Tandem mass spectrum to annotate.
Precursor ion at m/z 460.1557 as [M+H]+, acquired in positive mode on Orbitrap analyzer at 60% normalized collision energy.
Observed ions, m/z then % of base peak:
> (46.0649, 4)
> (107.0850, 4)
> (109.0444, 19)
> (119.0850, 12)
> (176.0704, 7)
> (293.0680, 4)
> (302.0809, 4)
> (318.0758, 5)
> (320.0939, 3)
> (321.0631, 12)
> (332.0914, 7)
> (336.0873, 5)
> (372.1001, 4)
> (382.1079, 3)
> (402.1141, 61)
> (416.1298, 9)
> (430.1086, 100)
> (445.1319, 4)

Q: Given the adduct [M+H]+, what is the neutral mass? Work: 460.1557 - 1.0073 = 459.1484 Da.
For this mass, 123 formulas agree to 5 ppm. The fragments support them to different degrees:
C27H22FNO5 +0.5 ppm, 98%
C18H24F3N7S2 -0.5 ppm, 100%
C25H24F3NO2S +1.0 ppm, 98%
C20H22FN7O3S -1.0 ppm, 98%
C17H20F3N7O5 +1.4 ppm, 97%
Coverage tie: C27H22FNO5 and C18H24F3N7S2. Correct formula C27H22FNO5, mass error +0.5 ppm, RDBE 17.
Fragment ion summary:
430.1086 C25H17FNO5+, loss of C2H6
416.1298 C25H19FNO4+, loss of C2H4O
402.1141 C24H17FNO4+, loss of C3H6O
321.0631 C18H11NO5+, loss of C9H12F
109.0444 C7H6F+, loss of C20H17NO5; fluorobenzyl
The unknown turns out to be KRN5; its formula is C27H22FNO5 and its SMILES is COc1ccc2c(Cc3ccccc3F)c3n(c(=O)c2c1OC)CCc1cc2c(cc1-3)OCO2.
